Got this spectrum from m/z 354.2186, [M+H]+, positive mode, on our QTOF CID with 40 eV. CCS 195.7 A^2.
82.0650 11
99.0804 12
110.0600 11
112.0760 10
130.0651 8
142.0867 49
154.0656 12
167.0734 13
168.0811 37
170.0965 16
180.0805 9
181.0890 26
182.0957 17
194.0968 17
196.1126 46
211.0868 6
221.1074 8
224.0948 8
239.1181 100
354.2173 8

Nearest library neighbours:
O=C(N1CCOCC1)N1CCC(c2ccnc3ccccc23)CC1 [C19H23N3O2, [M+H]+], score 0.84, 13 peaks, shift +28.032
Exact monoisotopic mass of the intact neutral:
353.2103
Give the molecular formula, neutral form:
C21H27N3O2
Note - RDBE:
10
Predicted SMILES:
COCC1CCN(C(=O)N2CCC(c3ccnc4ccccc34)CC2)C1
